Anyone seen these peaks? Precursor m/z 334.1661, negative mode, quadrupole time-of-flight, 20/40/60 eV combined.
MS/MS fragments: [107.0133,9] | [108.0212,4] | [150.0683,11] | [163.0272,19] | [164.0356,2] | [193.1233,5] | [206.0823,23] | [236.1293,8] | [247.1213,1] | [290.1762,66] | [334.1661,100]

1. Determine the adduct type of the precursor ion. [M-H]-
2. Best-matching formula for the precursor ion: C18H24NO5-
3. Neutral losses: CO2 (carbon dioxide) to 290.1762
4. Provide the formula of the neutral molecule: C18H25NO5
5. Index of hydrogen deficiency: 7
6. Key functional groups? carboxylic acid, amide, benzene ring, pyrrolidine
7. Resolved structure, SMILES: CCCOc1ccc(C(=O)N2CCC(C(=O)O)C2)cc1OCCC
